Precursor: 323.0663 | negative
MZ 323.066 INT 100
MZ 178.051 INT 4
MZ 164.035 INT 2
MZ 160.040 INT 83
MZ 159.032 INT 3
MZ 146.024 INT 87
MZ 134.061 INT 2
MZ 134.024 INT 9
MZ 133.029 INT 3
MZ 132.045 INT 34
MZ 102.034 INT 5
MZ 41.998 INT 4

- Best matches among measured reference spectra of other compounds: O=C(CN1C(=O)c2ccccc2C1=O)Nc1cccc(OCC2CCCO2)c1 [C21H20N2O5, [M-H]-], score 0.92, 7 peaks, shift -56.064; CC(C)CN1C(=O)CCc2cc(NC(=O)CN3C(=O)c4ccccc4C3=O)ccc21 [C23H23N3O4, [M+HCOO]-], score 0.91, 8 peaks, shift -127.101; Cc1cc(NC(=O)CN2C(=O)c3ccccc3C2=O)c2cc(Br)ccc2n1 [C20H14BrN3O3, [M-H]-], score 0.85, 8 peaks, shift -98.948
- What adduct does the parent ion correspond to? [M-H]-
- Calculate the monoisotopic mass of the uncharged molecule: 324.0746
- Possible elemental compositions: C9H17Cl2F3N4O (+1.3 ppm), C17H15ClF2O2 (+2.2 ppm), C10H17FN4O3S2 (+3.0 ppm), C17H12N2O5 (-3.2 ppm), C13H13F5N2S (+5.0 ppm); 43 CHNOPSFCl formulas within 5 ppm
- Molecular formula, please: C17H12N2O5
- Which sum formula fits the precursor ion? C17H11N2O5-
- For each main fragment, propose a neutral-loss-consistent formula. 160.040 C9H6NO2-; 146.024 C8H4NO2-; 132.045 C8H6NO-
- Which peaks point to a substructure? 41.998 = cyanate
- Predicted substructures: amide, imide, benzene ring
- Tentative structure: c12cc(NC(=O)CN3C(=O)c4ccccc4C3=O)ccc1OCO2
- Instrument: Orbitrap ID-X
- Energy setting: NCE 20/30/60 merged
